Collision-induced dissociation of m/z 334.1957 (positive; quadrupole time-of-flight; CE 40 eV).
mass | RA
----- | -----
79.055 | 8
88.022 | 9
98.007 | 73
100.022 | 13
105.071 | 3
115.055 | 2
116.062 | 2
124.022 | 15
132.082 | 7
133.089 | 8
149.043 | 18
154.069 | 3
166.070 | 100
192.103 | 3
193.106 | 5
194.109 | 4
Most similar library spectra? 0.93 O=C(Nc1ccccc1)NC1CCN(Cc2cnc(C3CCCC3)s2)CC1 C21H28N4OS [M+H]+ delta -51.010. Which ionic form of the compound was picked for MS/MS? [M+H]+. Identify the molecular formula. C18H27N3OS. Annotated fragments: 166.070 C9H12NS+, 149.043 C9H9S+, 98.007 C4H4NS+. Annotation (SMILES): O=C(NC1CCN(Cc2cnc(C3CCCC3)s2)CC1)C1CC1. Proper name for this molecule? N-{1-[(2-cyclopentyl-1,3-thiazol-5-yl)methyl]piperidin-4-yl}cyclopropanecarboxamide.
